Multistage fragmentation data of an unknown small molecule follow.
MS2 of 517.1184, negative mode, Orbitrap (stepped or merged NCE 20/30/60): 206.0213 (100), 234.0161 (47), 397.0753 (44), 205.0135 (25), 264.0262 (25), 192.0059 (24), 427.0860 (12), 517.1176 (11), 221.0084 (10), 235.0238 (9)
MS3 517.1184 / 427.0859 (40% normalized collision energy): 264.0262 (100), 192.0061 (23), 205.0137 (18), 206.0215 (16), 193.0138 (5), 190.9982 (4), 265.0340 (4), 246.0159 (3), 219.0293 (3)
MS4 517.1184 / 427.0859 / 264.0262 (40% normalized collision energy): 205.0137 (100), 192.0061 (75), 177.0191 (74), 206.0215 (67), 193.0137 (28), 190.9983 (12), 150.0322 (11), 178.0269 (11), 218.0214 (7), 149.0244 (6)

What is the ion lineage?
C21H25O15-, minus C3H6O3 gives C18H19O12-, minus C6H11O5 gives C12H8O7-
{"adduct": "[M-H]-", "formula": "C21H26O15", "class": "Coumarin glycosides", "smiles": "O=c1ccc2c(O)c(C3OC(CO)C(O)C(O)C3O)c(O)c(OC3OC(CO)C(O)C(O)C3O)c2o1"}
